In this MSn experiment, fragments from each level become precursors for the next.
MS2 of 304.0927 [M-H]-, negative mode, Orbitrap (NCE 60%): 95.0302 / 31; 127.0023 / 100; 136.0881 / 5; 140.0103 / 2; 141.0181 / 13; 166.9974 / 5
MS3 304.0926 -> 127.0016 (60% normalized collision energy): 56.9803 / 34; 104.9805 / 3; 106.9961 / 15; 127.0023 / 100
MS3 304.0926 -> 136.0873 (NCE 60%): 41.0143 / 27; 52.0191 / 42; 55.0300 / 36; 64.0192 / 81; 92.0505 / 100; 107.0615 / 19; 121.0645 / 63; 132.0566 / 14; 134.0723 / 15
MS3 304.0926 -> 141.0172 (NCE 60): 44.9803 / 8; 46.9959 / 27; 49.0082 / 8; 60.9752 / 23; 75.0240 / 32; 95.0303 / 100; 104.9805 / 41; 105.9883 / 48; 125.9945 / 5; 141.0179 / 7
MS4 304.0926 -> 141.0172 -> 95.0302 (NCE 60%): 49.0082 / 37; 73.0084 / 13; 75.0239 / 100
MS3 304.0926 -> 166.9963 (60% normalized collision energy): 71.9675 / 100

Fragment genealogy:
C15H15FN3OS- -(C9H11N3O)-> C6H4FS-
C15H15FN3OS- -(C8H5FOS)-> C7H10N3-
C15H15FN3OS- -(C8H9N3O)-> C7H6FS- -(CH2S)-> C6H4F-
{"formula": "C15H16FN3OS", "smiles": "Cn1nc2c(c1NC(=O)CSc1ccc(F)cc1)CCC2"}
